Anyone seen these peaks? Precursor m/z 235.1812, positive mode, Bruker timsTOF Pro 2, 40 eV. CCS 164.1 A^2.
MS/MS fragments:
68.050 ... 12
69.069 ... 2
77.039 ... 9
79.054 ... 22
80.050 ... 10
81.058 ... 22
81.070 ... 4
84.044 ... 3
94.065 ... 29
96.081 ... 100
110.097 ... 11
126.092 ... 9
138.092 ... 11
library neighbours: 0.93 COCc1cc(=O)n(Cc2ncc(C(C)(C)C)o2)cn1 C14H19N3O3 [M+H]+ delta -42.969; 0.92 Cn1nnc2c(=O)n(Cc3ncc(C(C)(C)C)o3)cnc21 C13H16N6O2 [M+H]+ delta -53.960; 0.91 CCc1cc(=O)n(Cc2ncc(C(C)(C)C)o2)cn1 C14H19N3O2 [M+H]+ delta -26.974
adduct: [M+H-2H2O]+
formula: C14H26N2O3
smiles: CCCN(CC(=O)O)C(=O)C(C)N1CCCCCC1
